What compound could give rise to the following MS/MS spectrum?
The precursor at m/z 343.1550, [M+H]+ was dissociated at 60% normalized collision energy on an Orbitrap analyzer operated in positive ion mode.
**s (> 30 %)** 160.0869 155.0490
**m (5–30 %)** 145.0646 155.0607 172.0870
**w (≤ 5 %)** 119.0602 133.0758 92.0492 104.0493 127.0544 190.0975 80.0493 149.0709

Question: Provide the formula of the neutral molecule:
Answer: C21H18N4O
Question: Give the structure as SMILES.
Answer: c1ccc2ccccc2c1C(=O)N1CCc2c(cnc3cc(C)nn23)C1
